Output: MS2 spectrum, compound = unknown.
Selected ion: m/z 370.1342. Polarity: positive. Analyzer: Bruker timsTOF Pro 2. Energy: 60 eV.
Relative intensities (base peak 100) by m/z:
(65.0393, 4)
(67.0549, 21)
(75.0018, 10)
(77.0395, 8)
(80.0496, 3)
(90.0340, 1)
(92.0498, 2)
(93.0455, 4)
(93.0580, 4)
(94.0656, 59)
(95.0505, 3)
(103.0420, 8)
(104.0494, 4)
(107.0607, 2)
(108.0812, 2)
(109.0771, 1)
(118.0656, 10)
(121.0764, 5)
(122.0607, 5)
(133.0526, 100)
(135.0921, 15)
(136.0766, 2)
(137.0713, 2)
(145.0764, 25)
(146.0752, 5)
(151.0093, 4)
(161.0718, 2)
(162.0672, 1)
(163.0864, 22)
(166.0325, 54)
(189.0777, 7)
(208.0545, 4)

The [M+H]+ assignment implies a neutral mass of 370.1342 - 1.0073 = 369.1269 Da.
Formula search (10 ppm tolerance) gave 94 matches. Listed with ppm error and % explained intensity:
C15H20FN5O3S -0.4 ppm, 100%
C16H24N3O3PS -1.8 ppm, 100%
C17H24ClN3O2S -2.3 ppm, 100%
C18H19N5O2S +2.6 ppm, 100%
C14H19N5O7 -4.1 ppm, 96%
Equal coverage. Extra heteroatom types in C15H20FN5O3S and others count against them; C18H19N5O2S stands (+2.6 ppm, RDBE 12).
The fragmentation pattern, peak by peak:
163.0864 C9H11N2O+, loss of C9H9N3OS
145.0764 C9H9N2+, loss of C9H11N3O2S
135.0921 C8H11N2+, loss of C10H9N3O2S
118.0656 C8H8N+, loss of C10H12N4O2S
103.0420 C7H5N+, loss of C11H15N4O2S
77.0395 C6H5+, loss of C12H15N5O2S; phenyl
67.0549 C5H7+, loss of C13H13N5O2S
Annotation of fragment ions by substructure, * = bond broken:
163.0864 *C(=O)c1cnc(C)nc1C(C)C
135.0921 *c1cnc(C)nc1C(C)C
77.0395 *c1ccc(*)cc1
These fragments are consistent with N-[3-(4-methoxyphenyl)-1,2,4-thiadiazol-5-yl]-2-methyl-4-(propan-2-yl)pyrimidine-5-carboxamide, C18H19N5O2S (COc1ccc(-c2nsc(NC(=O)c3cnc(C)nc3C(C)C)n2)cc1).
